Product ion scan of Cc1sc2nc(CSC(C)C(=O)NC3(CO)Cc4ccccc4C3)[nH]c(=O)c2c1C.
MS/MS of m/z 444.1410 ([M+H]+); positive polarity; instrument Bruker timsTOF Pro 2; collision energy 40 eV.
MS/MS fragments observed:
117.0703	241
129.0704	381
166.0329	84
193.0437	999
195.0596	478
225.0161	418
232.0800	320
253.0473	751
CCS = 203.3
